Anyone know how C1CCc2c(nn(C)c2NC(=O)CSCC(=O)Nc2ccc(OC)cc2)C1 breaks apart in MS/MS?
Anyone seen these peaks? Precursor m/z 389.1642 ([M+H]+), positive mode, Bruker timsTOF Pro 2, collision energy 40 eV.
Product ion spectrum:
<peaks>
124.0760, int 7 <C7H10NO+>
135.0917, int 4 <C8H11N2+>
136.0764, int 97 <C8H10NO+>
150.1031, int 73 <C8H12N3+>
152.1189, int 100 <C8H14N3+>
162.0555, int 4 <C9H8NO2+>
162.1030, int 5 <C9H12N3+>
164.1189, int 14 <C9H14N3+>
168.0483, int 14 <C8H10NOS+>
169.0799, int 16
178.0983, int 73 <C9H12N3O+>
182.0754, int 11 <C8H12N3S+>
192.1132, int 5 <C10H14N3O+>
194.1290, int 9 <C10H16N3O+>
196.0911, int 68 <C9H14N3S+>
210.0595, int 18 <C10H12NO2S+>
224.0857, int 94 <C10H14N3OS+>
238.1016, int 91 <C11H16N3OS+>
266.0970, int 40 <C12H16N3O2S+>
389.1650, int 4 <C19H25N4O3S+>
</peaks>
Ion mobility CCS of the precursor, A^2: 193.2
